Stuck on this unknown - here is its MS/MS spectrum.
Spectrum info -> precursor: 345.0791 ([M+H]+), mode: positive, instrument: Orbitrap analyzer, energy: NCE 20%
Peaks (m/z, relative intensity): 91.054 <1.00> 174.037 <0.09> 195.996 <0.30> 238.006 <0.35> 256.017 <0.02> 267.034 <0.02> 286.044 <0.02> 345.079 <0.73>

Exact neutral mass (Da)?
344.0728
Which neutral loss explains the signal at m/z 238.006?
C7H9N
Chemical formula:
C18H14ClFN2O2
Unsaturation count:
12
Which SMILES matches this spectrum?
Cc1onc(-c2c(F)cccc2Cl)c1C(=O)NCc1ccccc1
Compound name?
N-benzyl-3-(2-chloro-6-fluorophenyl)-5-methyl-1,2-oxazole-4-carboxamide
